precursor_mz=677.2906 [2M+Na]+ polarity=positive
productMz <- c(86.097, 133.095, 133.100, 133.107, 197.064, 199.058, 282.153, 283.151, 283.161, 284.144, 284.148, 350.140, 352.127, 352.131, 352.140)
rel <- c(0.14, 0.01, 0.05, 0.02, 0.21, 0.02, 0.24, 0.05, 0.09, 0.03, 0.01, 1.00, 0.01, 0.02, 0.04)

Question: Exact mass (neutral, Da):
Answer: 327.1504
Question: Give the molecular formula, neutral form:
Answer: C16H25NO4S
Question: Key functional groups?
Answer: carboxylic acid, sulfonamide, benzene ring
Question: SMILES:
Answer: CC(C)CC(NS(=O)(=O)c1ccc(C(C)(C)C)cc1)C(=O)O
Question: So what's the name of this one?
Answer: 2-(4-tert-butylbenzenesulfonamido)-4-methylpentanoic acid
Question: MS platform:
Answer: Bruker timsTOF Pro 2
Question: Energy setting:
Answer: 60 eV
Question: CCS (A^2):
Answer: 272.4
